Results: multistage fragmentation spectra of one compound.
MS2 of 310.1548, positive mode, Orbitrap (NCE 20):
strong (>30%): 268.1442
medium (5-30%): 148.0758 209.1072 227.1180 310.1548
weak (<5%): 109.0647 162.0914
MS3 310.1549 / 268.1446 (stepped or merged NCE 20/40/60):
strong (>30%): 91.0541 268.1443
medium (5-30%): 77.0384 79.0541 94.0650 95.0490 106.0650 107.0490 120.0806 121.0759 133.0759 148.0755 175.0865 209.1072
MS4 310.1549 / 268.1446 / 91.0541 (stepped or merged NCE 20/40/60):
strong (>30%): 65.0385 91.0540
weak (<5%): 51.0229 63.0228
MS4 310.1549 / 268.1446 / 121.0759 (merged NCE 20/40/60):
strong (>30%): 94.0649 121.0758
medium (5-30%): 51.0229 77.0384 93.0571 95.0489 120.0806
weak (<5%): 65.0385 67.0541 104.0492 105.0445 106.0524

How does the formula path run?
C18H20N3O2+, minus C2H2O gives C16H18N3O+, minus C9H11N3O gives C7H7+
C18H20N3O2+, minus C2H2O gives C16H18N3O+, minus C9H9NO gives C7H9N2+
1. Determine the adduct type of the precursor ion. [M+H]+
2. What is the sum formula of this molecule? C18H19N3O2
3. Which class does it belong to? Azobenzenes
4. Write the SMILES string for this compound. CC(=O)N(C(C)=O)c1ccc(N=Nc2ccccc2C)cc1C
5. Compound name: Diacetazotol
